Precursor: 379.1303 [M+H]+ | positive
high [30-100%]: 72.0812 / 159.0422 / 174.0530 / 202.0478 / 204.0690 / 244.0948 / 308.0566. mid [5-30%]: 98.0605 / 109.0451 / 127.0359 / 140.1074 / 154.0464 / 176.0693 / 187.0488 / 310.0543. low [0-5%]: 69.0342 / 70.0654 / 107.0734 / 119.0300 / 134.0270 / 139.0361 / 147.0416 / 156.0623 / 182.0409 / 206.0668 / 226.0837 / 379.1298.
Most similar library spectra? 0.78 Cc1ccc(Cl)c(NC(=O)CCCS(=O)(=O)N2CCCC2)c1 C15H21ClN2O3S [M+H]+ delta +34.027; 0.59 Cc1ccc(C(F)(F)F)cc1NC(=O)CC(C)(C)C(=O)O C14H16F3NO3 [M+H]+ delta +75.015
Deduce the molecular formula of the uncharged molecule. C16H21F3N2O3S
Note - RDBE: 6
List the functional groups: amide; sulfonamide; benzene ring; pyrrolidine; trifluoromethyl
Any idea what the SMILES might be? Cc1cc(NC(=O)CCCS(=O)(=O)N2CCCC2)cc(C(F)(F)F)c1
Name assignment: N-[3-methyl-5-(trifluoromethyl)phenyl]-4-(pyrrolidine-1-sulfonyl)butanamide
Instrument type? Bruker timsTOF Pro 2
CE: stepped 20/40/60 eV
CCS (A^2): 184.9
